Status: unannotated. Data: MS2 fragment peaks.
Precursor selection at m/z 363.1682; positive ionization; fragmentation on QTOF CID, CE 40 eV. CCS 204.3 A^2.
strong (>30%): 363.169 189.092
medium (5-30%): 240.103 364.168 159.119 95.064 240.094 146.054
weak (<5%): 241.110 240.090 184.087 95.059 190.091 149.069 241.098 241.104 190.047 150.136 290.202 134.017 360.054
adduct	[M+Na]+
formula	C20H24N2O3
smiles	O=C(NCc1noc2c1CCCC2)c1ccc(C2CCOCC2)cc1
name	4-(oxan-4-yl)-N-[(4,5,6,7-tetrahydro-1,2-benzoxazol-3-yl)methyl]benzamide
